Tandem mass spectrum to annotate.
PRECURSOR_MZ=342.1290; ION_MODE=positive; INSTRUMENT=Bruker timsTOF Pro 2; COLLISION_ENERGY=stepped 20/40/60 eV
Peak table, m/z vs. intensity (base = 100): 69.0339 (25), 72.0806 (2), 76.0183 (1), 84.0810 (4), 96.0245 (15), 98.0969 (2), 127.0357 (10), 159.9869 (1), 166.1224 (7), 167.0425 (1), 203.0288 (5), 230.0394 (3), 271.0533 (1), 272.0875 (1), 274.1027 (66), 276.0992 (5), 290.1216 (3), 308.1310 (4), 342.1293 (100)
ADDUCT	[M+H]+
NEUTRAL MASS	341.1209
PRECURSOR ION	C15H21FN3O3S+
FRAGMENTS	274.1027 C11H17FN3O2S+; 96.0245 C5H3FN+; 69.0339 C4H5O+
FORMULA	C15H20FN3O3S
GROUPS	amide; sulfonamide; pyridine; piperazine; aryl fluoride
SMILES	CC1(C)CN(C(=O)C2CC2)CCN1S(=O)(=O)c1cncc(F)c1
NAME	4-cyclopropanecarbonyl-1-[(5-fluoropyridin-3-yl)sulfonyl]-2,2-dimethylpiperazine
